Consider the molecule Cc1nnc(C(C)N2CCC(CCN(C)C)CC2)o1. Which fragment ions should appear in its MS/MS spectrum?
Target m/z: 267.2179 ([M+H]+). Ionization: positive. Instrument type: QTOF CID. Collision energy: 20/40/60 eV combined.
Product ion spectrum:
large [>30%]:
183.186 138.128 110.097
medium [5-30%]:
140.144 84.081
small [<5%]:
112.112 222.161 267.218
CCS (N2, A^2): 159.5
